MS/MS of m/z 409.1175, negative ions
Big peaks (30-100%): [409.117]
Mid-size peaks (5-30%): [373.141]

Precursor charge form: [M-H]-. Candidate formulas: C24H21F2O2P (+0.1 ppm), C16H17F3N8S (-0.3 ppm), C20H19ClN6O2 (-2.5 ppm); 98 CHNOPSFCl formulas within 5 ppm. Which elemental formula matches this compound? C20H19ClN6O2. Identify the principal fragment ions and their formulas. 373.141 C20H17N6O2-. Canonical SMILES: COC(=O)c1ccc2nc(C3CCN(c4ncnc5[nH]cc(Cl)c45)CC3)[nH]c2c1. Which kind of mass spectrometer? Orbitrap ID-X. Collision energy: NCE 20%.
